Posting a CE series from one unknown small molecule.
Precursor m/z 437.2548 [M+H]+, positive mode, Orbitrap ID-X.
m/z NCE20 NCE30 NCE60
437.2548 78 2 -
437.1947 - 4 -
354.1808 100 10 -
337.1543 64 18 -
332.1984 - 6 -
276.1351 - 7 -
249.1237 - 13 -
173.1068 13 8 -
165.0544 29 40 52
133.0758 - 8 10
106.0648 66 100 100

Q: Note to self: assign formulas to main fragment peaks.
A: 337.1543 C20H21N2O3+, 249.1237 C13H17N2O3+, 173.1068 C11H13N2+, 165.0544 C9H9O3+, 133.0758 C8H9N2+, 106.0648 C7H8N+
Q: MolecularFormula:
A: C25H32N4O3
Q: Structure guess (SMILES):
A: COc1cccc(C(=O)N2CCC3(C2)NCc2ccccc2N=C3NC(C)(C)C)c1OC
